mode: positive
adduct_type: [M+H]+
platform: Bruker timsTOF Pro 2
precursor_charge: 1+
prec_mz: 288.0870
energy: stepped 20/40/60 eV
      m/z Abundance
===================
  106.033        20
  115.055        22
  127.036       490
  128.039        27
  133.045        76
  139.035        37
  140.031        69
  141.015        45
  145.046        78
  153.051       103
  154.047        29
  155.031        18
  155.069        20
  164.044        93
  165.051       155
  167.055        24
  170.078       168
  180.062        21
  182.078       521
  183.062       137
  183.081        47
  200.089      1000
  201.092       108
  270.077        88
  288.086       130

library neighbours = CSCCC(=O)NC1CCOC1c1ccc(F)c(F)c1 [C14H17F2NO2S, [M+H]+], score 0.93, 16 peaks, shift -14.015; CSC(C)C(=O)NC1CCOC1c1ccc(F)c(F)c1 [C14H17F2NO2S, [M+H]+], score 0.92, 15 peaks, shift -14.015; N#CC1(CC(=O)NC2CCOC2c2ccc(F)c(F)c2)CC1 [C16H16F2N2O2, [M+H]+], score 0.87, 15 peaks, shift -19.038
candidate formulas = C11H9F4N5 (+1.1 ppm), C16H17NS2 (-1.8 ppm), C13H15F2NO2S (+2.0 ppm), C16H9N5O (-3.4 ppm), C10H14ClF4N3 (-5.3 ppm); 36 CHNOPSFCl formulas within 10 ppm
formula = C13H15F2NO2S
fragments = 200.089 C10H12F2NO+, 182.078 C10H10F2N+, 170.078 C9H10F2N+, 165.051 C10H7F2+, 127.036 C7H5F2+
smiles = CSCC(=O)NC1CCOC1c1ccc(F)c(F)c1
